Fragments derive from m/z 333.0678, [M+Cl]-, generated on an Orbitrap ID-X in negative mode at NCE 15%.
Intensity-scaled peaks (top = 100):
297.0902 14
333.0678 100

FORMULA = C13H18N2O4S
SMILES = c1cc(CCNC(=O)NC2CCS(=O)(=O)C2)ccc1O
